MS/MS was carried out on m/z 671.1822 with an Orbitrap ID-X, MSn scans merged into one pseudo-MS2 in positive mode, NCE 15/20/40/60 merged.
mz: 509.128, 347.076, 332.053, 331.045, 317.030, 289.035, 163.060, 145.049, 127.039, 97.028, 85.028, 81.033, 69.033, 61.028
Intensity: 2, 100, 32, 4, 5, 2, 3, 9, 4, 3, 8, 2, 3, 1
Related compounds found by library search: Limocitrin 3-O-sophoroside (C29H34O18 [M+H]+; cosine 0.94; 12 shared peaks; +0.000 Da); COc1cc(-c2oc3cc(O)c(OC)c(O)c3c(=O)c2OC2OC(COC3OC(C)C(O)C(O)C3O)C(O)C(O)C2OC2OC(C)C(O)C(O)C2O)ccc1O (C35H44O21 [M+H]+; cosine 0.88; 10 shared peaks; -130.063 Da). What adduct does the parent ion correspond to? [M+H]+. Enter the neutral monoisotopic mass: 670.1745. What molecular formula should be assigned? C29H34O18. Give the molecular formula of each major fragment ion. 347.076 C17H15O8+, 332.053 C16H12O8+, 145.049 C6H9O4+. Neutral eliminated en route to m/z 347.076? C12H20O10. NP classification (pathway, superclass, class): Shikimates and Phenylpropanoids > Flavonoids > Flavonols. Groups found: phenol, alcohol, methoxy, glycoside, benzene ring. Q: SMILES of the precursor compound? COc1cc(-c2oc3cc(O)c(OC)c(O)c3c(=O)c2OC2OC(COC3OC(CO)C(O)C(O)C3O)C(O)C(O)C2O)ccc1O. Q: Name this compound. Spinacetin 3-gentiobioside. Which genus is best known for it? Spinacia.
